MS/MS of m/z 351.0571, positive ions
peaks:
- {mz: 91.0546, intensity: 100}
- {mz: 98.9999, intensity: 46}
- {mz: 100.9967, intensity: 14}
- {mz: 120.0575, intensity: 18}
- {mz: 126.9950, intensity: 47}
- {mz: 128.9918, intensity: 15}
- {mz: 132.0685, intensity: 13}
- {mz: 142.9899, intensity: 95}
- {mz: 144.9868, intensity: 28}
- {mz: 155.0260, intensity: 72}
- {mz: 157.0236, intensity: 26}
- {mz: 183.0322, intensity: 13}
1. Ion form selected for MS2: [M+H]+
2. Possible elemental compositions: C16H15ClN2O3S (+1.8 ppm), C14H17ClFO5P (+3.4 ppm), C13H19Cl2F3OS (+3.6 ppm), C18H13ClF2O3 (-6.6 ppm); 135 CHNOPSFCl formulas within 10 ppm
3. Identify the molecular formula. C16H15ClN2O3S
4. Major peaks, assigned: 155.0260 C8H8ClO+, 132.0685 C8H8N2+, 126.9950 C6H4ClO+, 98.9999 C5H4Cl+, 91.0546 C7H7+
5. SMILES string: n1c(C)n(S(=O)(=O)c2ccc(Cl)c(OCC)c2)c2ccccc12
6. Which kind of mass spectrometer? Bruker timsTOF Pro 2
7. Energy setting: 40 eV
8. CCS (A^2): 177.2
